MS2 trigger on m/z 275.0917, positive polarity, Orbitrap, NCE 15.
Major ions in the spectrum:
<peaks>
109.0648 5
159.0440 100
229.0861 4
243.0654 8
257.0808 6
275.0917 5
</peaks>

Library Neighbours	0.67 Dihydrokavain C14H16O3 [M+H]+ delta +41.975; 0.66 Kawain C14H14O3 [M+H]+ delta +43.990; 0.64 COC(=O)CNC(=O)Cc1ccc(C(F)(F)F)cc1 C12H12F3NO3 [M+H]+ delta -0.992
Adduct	[M+H]+
Formula	C15H14O5
Precursor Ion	C15H15O5+
Fragments	257.0808 C15H13O4+; 243.0654 C14H11O4+; 229.0861 C14H13O3+; 159.0440 C10H7O2+; 109.0648 C7H9O+
Neutral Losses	H2O (water) to 257.0808; CH4O (methanol) to 243.0654; CH2O2 (formic acid (or H2O + CO)) to 229.0861
Smiles	COC1=CC(=O)OC(C=Cc2ccc3c(c2)OCO3)C1
Name	Methysticin
Main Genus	Piper
